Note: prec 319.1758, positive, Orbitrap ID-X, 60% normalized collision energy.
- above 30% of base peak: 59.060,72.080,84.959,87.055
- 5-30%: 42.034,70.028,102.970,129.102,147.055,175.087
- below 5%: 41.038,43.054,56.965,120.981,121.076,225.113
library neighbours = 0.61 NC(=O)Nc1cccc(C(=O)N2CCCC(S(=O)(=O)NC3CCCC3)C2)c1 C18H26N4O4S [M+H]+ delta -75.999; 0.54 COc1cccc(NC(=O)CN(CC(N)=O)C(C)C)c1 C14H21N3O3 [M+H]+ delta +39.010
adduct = [M+H]+
formula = C16H22N4O3
precursor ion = C16H23N4O3+
smiles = c1(CN(CC(N)=O)C(C)C)nc(-c2ccc(OCC)cc2)no1
